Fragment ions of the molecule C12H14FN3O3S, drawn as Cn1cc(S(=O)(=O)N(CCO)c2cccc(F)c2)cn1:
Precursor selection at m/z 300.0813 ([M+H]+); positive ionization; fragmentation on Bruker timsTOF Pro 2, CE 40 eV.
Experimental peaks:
|peak|m/z|intensity|Annotation|
|-----|-----|-----|-----|
|1|81.045|4|C4H5N2+|
|2|82.052|12|C4H6N2+|
|3|97.044|4|C6H6F+|
|4|124.056|100|C7H7FN+|
|5|136.056|5|C8H7FN+|
|6|138.072|14|C8H9FN+|
|7|145.007|5|C4H5N2O2S+|
CCS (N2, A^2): 165.9
